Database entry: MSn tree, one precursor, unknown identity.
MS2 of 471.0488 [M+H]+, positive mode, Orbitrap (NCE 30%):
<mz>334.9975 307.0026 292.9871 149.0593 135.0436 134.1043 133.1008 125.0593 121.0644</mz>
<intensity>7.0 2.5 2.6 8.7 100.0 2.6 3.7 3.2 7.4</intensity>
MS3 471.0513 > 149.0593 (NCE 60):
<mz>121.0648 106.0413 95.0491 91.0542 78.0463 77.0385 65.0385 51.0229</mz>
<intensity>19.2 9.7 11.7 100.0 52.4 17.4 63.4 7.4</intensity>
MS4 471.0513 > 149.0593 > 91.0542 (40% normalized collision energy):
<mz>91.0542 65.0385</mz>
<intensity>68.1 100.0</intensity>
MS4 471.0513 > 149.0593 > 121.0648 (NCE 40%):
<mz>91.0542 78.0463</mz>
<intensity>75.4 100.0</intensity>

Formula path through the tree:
C22H19N2O4S3+ -(C13H10N2O2S3)-> C9H9O2+ -(C2H2O2)-> C7H7+
C22H19N2O4S3+ -(C13H10N2O2S3)-> C9H9O2+ -(CO)-> C8H9O+
Identify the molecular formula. C22H18N2O4S3. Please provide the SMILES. COc1cccc(C(=O)CSc2nsc(SCC(=O)c3cccc(OC)c3)c2C#N)c1.
